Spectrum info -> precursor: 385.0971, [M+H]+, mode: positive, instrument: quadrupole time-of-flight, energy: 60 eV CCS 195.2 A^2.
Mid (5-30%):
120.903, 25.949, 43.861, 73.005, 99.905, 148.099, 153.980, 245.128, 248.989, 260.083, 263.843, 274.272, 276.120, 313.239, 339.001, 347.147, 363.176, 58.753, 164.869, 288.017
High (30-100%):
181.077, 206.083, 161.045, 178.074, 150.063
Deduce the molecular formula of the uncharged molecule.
C18H16N4O4S
Parent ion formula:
C18H17N4O4S+
Top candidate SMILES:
NC(=O)C1CN(S(=O)(=O)c2cnn(-c3ccccc3)c2)c2ccccc2O1
